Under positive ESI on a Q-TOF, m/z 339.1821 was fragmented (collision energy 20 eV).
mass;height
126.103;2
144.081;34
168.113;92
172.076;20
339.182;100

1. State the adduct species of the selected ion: [M+H]+
2. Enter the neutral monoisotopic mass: 338.1743
3. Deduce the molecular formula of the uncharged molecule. C19H22N4O2
4. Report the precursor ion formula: C19H23N4O2+
5. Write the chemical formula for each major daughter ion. 172.076 C11H10NO+, 168.113 C8H14N3O+, 144.081 C10H10N+
6. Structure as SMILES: C1C(c2noc(C)n2)CCCN1C(=O)Cc1c[nH]c2cccc(C)c12
7. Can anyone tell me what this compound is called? 1-[3-(5-methyl-1,2,4-oxadiazol-3-yl)piperidin-1-yl]-2-(4-methyl-1H-indol-3-yl)ethan-1-one
